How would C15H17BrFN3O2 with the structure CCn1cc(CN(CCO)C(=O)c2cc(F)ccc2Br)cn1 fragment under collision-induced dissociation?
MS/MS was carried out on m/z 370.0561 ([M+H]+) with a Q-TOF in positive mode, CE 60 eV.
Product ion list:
(81.0453 : 100.0)
(94.0209 : 6.4)
(109.0766 : 34.8)
(112.0319 : 3.4)
(172.9399 : 45.4)
(200.9344 : 43.0)
(200.9458 : 21.7)
